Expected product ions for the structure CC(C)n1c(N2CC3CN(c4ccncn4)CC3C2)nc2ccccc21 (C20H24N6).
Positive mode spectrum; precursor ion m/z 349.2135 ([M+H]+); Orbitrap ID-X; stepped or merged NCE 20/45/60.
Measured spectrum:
strong (>30%): 307.166 [C17H19N6+] 349.213 [C20H25N6+]
medium (5-30%): 81.045 [C4H5N2+] 146.071 [C8H8N3+] 184.087 [C11H10N3+]
weak (<5%): 44.049 [C2H6N+] 94.065 [C6H8N+] 108.055 [C5H6N3+] 119.060 [C7H7N2+] 122.071 [C6H8N3+] 134.071 [C7H8N3+] 160.087 [C9H10N3+] 174.103 [C10H12N3+] 198.103 [C12H12N3+] 200.118 [C12H14N3+] 212.118 [C13H14N3+]
